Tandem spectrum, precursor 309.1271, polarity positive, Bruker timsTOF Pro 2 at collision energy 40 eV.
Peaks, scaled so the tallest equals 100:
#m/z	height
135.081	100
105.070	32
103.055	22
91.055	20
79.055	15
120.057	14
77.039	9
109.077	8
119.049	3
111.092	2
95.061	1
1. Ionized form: [M+H]+
2. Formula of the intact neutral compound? C15H20N2O3S
3. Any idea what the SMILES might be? CCc1nc(C)cn1S(=O)(=O)c1cc(OC)c(C)cc1C
